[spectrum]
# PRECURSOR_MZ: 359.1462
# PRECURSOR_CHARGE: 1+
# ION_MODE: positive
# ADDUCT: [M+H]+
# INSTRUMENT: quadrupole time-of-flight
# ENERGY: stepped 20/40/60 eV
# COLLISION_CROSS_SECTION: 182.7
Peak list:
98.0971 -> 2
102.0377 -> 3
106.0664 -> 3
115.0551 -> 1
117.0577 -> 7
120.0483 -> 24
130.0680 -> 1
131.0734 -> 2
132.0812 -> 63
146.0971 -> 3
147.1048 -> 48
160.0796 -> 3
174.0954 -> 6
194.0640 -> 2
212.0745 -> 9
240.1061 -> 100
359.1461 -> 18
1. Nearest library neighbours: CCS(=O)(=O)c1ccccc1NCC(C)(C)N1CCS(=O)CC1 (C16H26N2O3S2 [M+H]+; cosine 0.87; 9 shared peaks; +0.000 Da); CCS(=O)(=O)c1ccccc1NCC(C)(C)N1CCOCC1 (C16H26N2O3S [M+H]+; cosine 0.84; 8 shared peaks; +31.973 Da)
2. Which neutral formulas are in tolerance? C16H26N2O3S2 (+1.2 ppm), C14H28FO5PS (+2.8 ppm), C16H21ClF2N4O (+4.8 ppm); 85 CHNOPSFCl formulas within 10 ppm
3. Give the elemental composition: C16H26N2O3S2
4. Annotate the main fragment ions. 240.1061 C12H18NO2S+, 212.0745 C10H14NO2S+, 174.0954 C8H16NOS+, 160.0796 C7H14NOS+, 147.1048 C10H13N+, 146.0971 C10H12N+, 120.0483 C4H10NOS+, 106.0664 C7H8N+
5. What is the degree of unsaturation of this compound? 5
6. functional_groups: sulfone; tertiary amine; aniline nitrogen; benzene ring
7. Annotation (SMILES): c1(NCC(C)(C)N2CCS(=O)CC2)ccc(S(=O)(=O)CC)cc1
